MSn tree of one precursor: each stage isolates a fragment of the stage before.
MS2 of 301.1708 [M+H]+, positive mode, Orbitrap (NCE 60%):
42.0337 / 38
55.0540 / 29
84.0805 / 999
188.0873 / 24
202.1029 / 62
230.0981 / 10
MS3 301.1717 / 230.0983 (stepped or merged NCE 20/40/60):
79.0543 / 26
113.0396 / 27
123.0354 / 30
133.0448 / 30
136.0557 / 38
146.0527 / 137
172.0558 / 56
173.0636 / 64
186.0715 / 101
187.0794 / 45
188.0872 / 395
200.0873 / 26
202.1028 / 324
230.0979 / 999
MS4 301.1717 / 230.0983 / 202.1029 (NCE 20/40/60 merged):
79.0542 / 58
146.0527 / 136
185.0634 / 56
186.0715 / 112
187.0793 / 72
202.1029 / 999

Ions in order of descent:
C18H22FN2O+, minus C4H9N gives C14H13FNO+, minus CO gives C13H13FN+
Which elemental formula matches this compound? C18H21FN2O
Identify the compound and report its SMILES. Cc1cc(C(=O)CN2CCCC2)c(C)n1-c1ccc(F)cc1
